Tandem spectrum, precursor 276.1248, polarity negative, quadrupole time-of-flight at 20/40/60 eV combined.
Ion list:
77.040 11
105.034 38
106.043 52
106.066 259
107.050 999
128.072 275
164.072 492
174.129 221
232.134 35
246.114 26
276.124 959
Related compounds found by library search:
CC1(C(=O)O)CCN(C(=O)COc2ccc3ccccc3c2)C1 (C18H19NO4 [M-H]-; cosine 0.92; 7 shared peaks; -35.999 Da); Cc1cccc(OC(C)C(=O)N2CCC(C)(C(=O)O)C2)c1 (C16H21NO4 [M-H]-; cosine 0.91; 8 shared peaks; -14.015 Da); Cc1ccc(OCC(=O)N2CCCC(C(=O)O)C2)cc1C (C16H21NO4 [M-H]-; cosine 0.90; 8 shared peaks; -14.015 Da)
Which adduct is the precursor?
[M-H]-
Assigned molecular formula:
C15H19NO4
Suggested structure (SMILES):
Cc1ccc(OCC(=O)N2CCC(C)(C(=O)O)C2)cc1
